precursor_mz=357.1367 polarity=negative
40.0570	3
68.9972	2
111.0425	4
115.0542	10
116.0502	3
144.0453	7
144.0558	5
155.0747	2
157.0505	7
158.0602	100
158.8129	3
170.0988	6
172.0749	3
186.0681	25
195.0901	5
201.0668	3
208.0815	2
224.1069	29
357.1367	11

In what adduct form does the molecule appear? [M-H]-
Formula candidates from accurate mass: C18H19FN4O3 (-0.4 ppm), C9H21F2N8O3P (-0.7 ppm), C10H23FN6O5S (+1.4 ppm), C13H25ClF2N4OS (+9.5 ppm); 76 CHNOPSFCl formulas within 10 ppm
Predicted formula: C18H19FN4O3
Can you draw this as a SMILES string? Nc1nnc(C23COCC2CN(C(=O)C2(c4ccccc4F)CC2)C3)o1
MS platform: Bruker timsTOF Pro 2
Collision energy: 40 eV
CCS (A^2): 182.2
